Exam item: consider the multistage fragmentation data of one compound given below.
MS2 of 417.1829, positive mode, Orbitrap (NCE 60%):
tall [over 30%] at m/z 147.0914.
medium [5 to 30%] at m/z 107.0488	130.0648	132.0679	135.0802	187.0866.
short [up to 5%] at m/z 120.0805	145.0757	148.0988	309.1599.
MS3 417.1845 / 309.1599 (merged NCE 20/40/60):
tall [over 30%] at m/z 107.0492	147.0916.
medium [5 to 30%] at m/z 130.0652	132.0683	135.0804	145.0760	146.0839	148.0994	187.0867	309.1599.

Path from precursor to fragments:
C22H29N2O4S+, minus C3H8O2S gives C19H21N2O2+
adduct: [M+H]+
formula: C22H28N2O4S
smiles: O(CC)c1ccc(CC(=O)Nc2ccc3c(c2)CCCN3S(=O)(=O)CCC)cc1
